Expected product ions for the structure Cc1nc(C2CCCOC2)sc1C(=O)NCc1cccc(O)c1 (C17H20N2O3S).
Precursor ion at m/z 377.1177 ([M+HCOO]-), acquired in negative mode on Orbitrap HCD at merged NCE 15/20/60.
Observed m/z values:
	41.998	0.18 "CNO-"
	44.998	0.16
	70.996	0.36
	148.040	0.36 "C8H6NO2-"
	331.112	1.00 "C17H19N2O3S-"
